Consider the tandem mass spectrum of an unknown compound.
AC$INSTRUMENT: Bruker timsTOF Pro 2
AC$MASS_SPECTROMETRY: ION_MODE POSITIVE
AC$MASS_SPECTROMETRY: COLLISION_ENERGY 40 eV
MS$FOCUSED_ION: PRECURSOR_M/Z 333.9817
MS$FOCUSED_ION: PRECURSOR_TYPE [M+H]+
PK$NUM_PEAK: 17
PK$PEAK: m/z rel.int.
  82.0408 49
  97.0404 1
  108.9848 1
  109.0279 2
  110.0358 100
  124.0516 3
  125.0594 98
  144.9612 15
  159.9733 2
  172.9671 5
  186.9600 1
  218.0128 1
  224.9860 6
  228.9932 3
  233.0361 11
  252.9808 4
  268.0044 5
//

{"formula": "C11H9Cl2N3O3S", "smiles": "COc1cnc(NS(=O)(=O)c2cccc(Cl)c2Cl)nc1"}
